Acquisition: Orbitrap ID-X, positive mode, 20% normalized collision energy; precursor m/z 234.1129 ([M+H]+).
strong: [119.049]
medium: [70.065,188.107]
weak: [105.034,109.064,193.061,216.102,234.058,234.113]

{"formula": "C13H15NO3", "smiles": "C1CCC1(NC(=O)c1cccc(C)c1)C(=O)O"}
